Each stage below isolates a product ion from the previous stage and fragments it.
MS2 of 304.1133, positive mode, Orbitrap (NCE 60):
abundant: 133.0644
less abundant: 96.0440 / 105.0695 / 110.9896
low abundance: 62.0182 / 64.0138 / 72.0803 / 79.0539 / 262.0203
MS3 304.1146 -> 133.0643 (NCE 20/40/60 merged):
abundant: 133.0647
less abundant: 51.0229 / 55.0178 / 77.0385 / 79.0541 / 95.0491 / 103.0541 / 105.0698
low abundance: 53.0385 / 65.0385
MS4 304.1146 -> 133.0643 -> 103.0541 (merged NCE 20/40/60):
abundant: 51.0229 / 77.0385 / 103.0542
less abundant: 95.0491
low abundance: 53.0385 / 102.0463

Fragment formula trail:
C17H16F2NO2+ -(C8H7F2NO)-> C9H9O+ -(CH2O)-> C8H7+
{"adduct": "[M+H]+", "formula": "C17H15F2NO2", "smiles": "O=C(CCc1ccc2c(c1)CCO2)Nc1cc(F)ccc1F", "name": "N-(2,5-difluorophenyl)-3-(2,3-dihydro-1-benzofuran-5-yl)propanamide"}
